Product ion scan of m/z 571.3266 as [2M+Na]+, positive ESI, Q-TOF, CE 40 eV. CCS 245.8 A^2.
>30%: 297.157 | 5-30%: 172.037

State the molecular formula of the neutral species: C16H22N2O2
What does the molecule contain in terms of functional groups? amide; pyridine; pyrrolidine
Structure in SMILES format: Cc1cc(C)c(C(=O)N2CC3CCCCC3C2)c(=O)[nH]1
Which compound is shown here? 4,6-dimethyl-3-(octahydro-1H-isoindole-2-carbonyl)-1,2-dihydropyridin-2-one
